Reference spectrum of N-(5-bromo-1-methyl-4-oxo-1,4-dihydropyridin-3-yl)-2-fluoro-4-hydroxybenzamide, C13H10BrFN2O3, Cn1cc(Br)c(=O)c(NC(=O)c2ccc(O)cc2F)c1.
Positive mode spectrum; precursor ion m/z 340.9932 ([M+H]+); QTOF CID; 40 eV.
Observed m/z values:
**intense** 139.020,202.982
**moderate** 124.063,244.063,322.983
**faint** 97.053,111.025,124.067
CCS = 164.8
